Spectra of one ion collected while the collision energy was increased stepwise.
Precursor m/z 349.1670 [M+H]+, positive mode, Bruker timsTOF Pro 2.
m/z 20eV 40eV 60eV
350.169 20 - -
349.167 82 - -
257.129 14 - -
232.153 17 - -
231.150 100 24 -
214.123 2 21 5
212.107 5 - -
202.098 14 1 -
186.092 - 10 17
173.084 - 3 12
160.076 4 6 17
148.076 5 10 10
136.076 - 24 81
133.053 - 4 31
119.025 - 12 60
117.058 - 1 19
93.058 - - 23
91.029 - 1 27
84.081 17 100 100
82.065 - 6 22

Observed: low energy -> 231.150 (C14H19N2O+) base peak; high energy -> 84.081 (C5H10N+) base peak.
Q: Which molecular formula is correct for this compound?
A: C20H20N4O2
Q: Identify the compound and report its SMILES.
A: COc1ccc2[nH]cc(C3CCN(C(=O)c4cc(C#N)c[nH]4)CC3)c2c1
